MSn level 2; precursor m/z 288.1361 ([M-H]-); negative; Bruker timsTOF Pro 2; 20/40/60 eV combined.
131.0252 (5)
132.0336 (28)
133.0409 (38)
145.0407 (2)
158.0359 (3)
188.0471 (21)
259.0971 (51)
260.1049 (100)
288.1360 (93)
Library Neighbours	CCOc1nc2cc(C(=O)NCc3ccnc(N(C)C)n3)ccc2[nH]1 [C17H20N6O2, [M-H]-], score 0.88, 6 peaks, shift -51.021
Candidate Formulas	C10H22F3N3OS (-0.7 ppm), C7H21ClFN7O2 (+1.5 ppm), C15H19N3O3 (+2.5 ppm), C14H24ClNO3 (-3.8 ppm); 20 CHNOPSFCl formulas within 10 ppm
Formula	C15H19N3O3
Fragments	260.1049 C13H14N3O3-; 259.0971 C13H13N3O3-; 188.0471 C9H6N3O2-; 133.0409 C7H5N2O-; 132.0336 C7H4N2O-
Smiles	CCOc1nc2ccc(C(=O)NCC3CCCO3)cc2[nH]1
